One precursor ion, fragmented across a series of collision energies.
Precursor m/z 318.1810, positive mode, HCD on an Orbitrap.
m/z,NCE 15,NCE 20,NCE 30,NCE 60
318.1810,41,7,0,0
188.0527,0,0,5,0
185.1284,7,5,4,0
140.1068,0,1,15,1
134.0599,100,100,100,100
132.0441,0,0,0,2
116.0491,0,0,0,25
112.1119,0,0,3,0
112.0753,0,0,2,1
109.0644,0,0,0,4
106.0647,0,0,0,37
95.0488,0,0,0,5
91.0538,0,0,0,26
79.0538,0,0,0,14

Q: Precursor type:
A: [M+H]+
Q: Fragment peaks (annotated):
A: 140.1068 C8H14NO+; 134.0599 C8H8NO+; 116.0491 C8H6N+; 106.0647 C7H8N+; 91.0538 C7H7+; 79.0538 C6H7+
Q: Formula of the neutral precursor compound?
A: C17H23N3O3
Q: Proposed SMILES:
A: CNc1ccccc1C(=O)N1CCN(C(=O)C2CCCO2)CC1
